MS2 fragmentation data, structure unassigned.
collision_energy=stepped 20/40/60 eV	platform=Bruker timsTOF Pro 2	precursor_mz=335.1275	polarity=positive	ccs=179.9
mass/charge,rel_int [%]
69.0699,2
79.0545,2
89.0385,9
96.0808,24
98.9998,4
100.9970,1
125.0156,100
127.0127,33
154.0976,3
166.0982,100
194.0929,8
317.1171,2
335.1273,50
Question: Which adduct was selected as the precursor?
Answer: [M+H]+
Question: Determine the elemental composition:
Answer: C16H19ClN4O2
Question: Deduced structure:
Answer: O=C(Cn1nc2n(c1=O)CCCCC2)NCc1ccccc1Cl
